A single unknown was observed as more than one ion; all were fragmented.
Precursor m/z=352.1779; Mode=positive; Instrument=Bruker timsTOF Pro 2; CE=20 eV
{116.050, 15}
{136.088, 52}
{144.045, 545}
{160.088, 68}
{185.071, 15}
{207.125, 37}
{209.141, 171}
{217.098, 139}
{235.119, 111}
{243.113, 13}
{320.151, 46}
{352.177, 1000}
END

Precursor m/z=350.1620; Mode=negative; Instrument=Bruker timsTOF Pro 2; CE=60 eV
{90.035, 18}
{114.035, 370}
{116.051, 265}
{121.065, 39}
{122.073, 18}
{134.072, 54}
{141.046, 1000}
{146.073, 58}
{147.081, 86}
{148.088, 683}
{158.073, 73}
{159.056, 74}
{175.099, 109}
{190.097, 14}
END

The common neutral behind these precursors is 351.1706 from 352.1779 as [M+H]+, 351.1693 from 350.1620 as [M-H]-.
{"formula": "C19H21N5O2", "fragments": "from the [M-H]- precursor, 175.099 C9H11N4-; 148.088 C8H10N3-; 141.046 C9H5N2-; 116.051 C8H6N-; 114.035 C8H4N-", "smiles": "COC1CC(c2nc(C3CC3)n[nH]2)N(C(=O)c2cccc3cc[nH]c23)C1"}
